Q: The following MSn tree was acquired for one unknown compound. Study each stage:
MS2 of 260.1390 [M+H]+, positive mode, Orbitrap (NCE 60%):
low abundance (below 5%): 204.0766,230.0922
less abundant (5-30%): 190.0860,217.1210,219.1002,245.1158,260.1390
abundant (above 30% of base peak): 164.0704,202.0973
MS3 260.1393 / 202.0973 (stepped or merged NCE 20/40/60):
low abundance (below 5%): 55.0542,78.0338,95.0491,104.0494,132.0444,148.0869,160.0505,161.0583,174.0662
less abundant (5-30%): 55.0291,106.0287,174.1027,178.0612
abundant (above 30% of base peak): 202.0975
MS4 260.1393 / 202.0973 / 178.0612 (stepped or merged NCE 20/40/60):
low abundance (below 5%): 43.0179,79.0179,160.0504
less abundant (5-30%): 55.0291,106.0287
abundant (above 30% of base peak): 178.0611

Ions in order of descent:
C14H18N3O2+, minus C3H6O gives C11H12N3O+
{"formula": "C14H17N3O2", "smiles": "COc1cc(OC)cc(-c2nnc3n2CCCC3)c1"}
